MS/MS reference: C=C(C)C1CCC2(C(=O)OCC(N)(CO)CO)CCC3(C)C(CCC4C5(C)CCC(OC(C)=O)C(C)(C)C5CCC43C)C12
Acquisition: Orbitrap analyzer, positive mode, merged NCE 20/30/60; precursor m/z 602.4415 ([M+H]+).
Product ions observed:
strong (>30%): 81.070 [C6H9+] 95.085 [C7H11+] 104.071 [C4H10NO2+] 107.085 [C8H11+] 109.101 [C8H13+] 119.086 [C9H11+] 121.101 [C9H13+] 122.081 [C4H12NO3+] 133.101 [C10H13+] 147.117 [C11H15+] 189.164 [C14H21+] 191.180 [C14H23+] 203.180 [C15H23+]
medium (5-30%): 93.070 [C7H9+] 105.070 [C8H9+] 393.352 [C29H45+]
